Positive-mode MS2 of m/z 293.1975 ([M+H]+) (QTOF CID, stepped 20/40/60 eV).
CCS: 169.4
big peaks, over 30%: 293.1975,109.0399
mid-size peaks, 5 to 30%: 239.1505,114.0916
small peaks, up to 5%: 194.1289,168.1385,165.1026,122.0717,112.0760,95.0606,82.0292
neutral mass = 292.1899
precursor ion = C15H25N4O2+
fragments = 239.1505 C11H19N4O2+, 114.0916 C6H12NO+, 112.0760 C6H10NO+, 109.0399 C5H5N2O+
formula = C15H24N4O2
rdbe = 6
groups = amide; tertiary amine; morpholine; pyrazole
smiles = c1(C(=O)N(CC2CC2)CC2CN(C)CCO2)cnn(C)c1
